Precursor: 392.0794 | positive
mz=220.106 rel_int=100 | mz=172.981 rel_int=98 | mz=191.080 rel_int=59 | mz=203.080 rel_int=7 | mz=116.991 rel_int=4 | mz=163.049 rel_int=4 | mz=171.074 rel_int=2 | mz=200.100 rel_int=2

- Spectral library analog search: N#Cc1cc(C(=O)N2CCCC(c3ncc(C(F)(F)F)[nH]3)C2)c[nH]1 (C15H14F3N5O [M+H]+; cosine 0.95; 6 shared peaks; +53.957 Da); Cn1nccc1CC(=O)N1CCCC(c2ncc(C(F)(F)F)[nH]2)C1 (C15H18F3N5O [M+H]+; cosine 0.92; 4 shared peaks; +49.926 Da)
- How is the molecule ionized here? [M+H]+
- Elemental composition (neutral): C16H14ClF4N3O2
- Major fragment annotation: 172.981 C7H3ClFO2+
- Structure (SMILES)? O=C(c1cc(F)cc(Cl)c1O)N1CCCC(c2ncc(C(F)(F)F)[nH]2)C1
- Annotated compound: 2-chloro-4-fluoro-6-{3-[5-(trifluoromethyl)-1H-imidazol-2-yl]piperidine-1-carbonyl}phenol
- Instrument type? Bruker timsTOF Pro 2
- CE: 40 eV
- Collision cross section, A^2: 181.8
